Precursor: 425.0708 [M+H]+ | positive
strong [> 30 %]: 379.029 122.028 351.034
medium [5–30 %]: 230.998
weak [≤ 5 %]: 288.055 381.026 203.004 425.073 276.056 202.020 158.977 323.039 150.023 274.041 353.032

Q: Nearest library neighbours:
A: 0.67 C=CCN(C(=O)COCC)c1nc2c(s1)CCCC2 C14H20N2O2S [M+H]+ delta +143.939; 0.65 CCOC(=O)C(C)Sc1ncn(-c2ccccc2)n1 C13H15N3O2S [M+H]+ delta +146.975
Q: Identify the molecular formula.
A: C16H22Cl2N2O5S
Q: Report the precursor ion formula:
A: C16H23Cl2N2O5S+
Q: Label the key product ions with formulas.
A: 379.029 C14H17Cl2N2O4S+, 351.034 C13H17Cl2N2O3S+, 122.028 C3H8NO2S+
Q: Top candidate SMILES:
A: CCOC(=O)C(c1cc(Cl)cc(Cl)c1)N(CC)C(=O)CN(C)S(C)(=O)=O
Q: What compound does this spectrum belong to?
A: ethyl 2-(3,5-dichlorophenyl)-2-[N-ethyl-2-(N-methylmethanesulfonamido)acetamido]acetate
Q: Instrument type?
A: Bruker timsTOF Pro 2
Q: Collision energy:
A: 20 eV
Q: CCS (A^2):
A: 197.8
